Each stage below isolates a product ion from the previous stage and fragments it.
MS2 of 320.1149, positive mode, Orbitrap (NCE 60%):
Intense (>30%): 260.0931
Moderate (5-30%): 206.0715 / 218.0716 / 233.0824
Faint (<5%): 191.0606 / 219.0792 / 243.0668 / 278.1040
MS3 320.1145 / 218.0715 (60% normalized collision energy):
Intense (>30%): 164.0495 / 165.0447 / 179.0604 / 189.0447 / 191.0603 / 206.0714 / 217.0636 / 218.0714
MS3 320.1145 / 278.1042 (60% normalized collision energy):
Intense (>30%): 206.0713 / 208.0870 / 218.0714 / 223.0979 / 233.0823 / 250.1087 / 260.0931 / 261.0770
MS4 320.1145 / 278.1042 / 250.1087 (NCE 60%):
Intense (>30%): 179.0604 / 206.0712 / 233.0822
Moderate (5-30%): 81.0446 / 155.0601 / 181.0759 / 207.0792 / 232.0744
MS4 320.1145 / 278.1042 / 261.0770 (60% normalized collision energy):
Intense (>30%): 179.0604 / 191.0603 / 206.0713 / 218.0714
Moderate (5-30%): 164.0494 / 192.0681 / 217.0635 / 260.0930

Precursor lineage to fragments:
C17H14N5O2+, minus C2H2O gives C15H12N5O+, minus CO gives C14H12N5+
C17H14N5O2+, minus C2H2O gives C15H12N5O+, minus H3N gives C15H9N4O+
Name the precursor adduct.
[M+H]+
Give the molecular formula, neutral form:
C17H13N5O2
What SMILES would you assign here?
COC(=O)c1cc2c([nH]c3ccccc32)c(-c2ccnc(N)n2)n1
